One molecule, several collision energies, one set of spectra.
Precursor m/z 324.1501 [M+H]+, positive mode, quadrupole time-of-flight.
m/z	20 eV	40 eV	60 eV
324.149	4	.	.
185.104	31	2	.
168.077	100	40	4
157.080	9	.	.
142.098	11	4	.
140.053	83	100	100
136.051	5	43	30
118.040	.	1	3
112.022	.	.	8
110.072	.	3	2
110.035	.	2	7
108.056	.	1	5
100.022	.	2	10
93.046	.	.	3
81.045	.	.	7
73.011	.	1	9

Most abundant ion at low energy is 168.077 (C7H10N3O2+); at high energy it is 140.053 (C7H10NS+).
Neutral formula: C14H21N5O2S
Propose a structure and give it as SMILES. COCCn1ccc(NC(=O)NC(C)(C)c2nc(C)cs2)n1
